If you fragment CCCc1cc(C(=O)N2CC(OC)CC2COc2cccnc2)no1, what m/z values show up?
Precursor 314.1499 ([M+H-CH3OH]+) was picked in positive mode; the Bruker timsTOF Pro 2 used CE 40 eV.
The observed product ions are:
m/z 138.055, 100.0 "C7H8NO2+" / 219.113, 53.3 "C12H15N2O2+" / 108.045, 18.5 "C6H6NO+" / 80.050, 6.5 "C5H6N+" / 227.131, 6.5 / 137.071, 5.8 "C7H9N2O+" / 83.050, 5.2 "C5H7O+"
